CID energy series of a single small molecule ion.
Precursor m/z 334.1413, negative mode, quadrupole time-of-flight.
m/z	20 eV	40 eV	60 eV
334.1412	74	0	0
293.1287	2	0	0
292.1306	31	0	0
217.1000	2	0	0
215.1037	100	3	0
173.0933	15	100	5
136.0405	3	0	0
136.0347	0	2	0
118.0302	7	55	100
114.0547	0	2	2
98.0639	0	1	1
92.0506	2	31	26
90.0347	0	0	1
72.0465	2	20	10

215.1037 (C9H15N2O4-) rules the low-energy spectrum, and 118.0302 (C7H4NO-) rules the high-energy one.
Adduct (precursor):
[M-H]-
Note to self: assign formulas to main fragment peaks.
292.1306 C14H18N3O4-; 215.1037 C9H15N2O4-; 173.0933 C7H13N2O3-; 118.0302 C7H4NO-; 92.0506 C6H6N-; 72.0465 C3H6NO-
Neutral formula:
C16H21N3O5
Proposed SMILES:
CC(=O)N(CC(=O)O)CC1CN(C(=O)Cc2cccnc2)CCO1
